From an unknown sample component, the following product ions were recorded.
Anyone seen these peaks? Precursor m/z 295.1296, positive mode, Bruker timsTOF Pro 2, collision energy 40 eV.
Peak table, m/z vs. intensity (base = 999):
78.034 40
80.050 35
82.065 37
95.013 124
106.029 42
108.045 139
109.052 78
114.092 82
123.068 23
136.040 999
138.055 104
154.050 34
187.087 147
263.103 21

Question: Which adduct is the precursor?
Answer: [M+H]+
Question: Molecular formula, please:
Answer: C14H18N2O5
Question: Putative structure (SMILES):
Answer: COCC1(C(=O)O)CCCN1C(=O)c1ccc(OC)nc1
